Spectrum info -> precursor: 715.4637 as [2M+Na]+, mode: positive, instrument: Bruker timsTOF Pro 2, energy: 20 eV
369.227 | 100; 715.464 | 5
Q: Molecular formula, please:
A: C19H30N4O2
